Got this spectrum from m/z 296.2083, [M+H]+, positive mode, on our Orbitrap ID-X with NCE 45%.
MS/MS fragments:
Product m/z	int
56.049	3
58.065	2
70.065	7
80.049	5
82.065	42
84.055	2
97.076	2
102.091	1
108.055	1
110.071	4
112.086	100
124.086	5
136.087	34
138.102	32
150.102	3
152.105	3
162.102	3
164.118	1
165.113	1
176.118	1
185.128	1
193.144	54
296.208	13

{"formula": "C14H25N5O2", "smiles": "C1CN(CC(=O)NCCOC)CCN1c1nccn1CC"}
